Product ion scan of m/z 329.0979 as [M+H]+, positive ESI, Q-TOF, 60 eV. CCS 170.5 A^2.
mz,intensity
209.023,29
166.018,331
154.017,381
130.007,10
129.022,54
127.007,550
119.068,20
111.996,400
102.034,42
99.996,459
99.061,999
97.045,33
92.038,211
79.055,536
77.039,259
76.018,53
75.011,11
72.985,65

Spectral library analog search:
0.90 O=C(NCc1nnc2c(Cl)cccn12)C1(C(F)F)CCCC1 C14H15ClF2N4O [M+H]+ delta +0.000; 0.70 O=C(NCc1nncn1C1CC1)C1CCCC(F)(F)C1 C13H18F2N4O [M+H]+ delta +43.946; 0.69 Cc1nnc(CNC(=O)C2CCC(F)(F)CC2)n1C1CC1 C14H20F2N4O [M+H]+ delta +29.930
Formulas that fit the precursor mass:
C14H15ClF2N4O (+1.2 ppm), C10H16F3N4O3P (-1.8 ppm), C8H16F4N2O7 (+3.8 ppm), C13H16F4O5 (-8.4 ppm), C9H20N4O5S2 (+9.5 ppm); 78 CHNOPSFCl formulas within 10 ppm
Proposed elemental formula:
C14H15ClF2N4O
What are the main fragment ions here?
102.034 C4H5FNO+, 99.061 C6H8F+, 97.045 C6H6F+
What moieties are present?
amide; pyridine; aryl chloride
Molecular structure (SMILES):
n1nc(CNC(=O)C2(C(F)F)CCCC2)n2cc(Cl)ccc12
